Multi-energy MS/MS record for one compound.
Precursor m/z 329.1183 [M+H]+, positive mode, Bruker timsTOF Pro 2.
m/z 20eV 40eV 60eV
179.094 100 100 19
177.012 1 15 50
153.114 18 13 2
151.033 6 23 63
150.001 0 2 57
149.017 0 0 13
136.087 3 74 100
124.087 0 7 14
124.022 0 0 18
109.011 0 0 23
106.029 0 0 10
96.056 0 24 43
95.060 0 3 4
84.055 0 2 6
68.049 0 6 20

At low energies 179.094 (C8H11N4O+) dominates the spectrum; 136.087 (C7H10N3+) does so at high energies.
Which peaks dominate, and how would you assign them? 179.094 C8H11N4O+, 177.012 C8H5N2OS+, 153.114 C7H13N4+, 151.033 C7H7N2S+, 149.017 C7H5N2S+, 136.087 C7H10N3+, 124.087 C6H10N3+, 96.056 C4H6N3+
What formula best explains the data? C15H16N6OS
SMILES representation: Cc1nnc(CNC(=O)Nc2nc3ccccc3s2)n1C1CC1
Name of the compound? 1-(1,3-benzothiazol-2-yl)-3-[(4-cyclopropyl-5-methyl-4H-1,2,4-triazol-3-yl)methyl]urea
